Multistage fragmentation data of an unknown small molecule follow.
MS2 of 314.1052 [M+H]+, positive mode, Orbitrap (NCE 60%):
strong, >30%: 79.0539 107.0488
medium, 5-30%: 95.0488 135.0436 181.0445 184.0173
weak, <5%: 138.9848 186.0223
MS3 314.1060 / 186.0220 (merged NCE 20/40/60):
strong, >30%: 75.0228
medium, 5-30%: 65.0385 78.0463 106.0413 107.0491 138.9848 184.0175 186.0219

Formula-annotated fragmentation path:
C14H20NO5S+, minus C7H12O2 gives C7H8NO3S+
Question: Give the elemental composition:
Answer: C14H19NO5S
Question: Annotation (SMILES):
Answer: COC(=O)COc1ccc(S(=O)(=O)NC2CCCC2)cc1
